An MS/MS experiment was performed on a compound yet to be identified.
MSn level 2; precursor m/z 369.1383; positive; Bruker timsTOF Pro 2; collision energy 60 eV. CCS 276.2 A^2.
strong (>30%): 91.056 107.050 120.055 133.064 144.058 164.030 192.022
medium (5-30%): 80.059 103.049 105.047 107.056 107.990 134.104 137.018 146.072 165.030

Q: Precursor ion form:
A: [M+H]+
Q: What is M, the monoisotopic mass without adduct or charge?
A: 368.1307
Q: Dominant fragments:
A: 192.022 C8H6N3OS+, 137.018 C6H5N2S+, 133.064 C9H9O+, 107.050 C7H7O+, 91.056 C7H7+
Q: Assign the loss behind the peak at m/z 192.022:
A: C11H15NO
Q: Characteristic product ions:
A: 91.056 = benzyl/tropylium
Q: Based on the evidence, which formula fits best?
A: C19H20N4O2S
Q: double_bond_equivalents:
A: 12
Q: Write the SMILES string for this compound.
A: Cn1cc(-c2nc(C(=O)NC3CC(C)(C)Oc4ccccc43)cs2)cn1
